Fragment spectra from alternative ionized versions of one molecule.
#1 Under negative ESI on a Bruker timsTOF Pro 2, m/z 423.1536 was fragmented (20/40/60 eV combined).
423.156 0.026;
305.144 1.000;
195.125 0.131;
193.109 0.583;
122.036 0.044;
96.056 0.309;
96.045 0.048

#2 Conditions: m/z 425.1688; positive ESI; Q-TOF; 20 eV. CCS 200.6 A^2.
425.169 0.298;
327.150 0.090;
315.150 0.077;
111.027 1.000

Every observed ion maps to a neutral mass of 424.1609 from 423.1536 as [M-H]-, 424.1615 from 425.1688 as [M+H]+.
formula	C19H28N4O3S2
fragments	from the [M+H]+ precursor, 327.150 C14H23N4O3S+, 315.150 C13H23N4O3S+, 111.027 C6H7S+
smiles	Cc1cc(NC(=O)CN(Cc2ccc(C)s2)C(C)C)n(C2CCS(=O)(=O)C2)n1
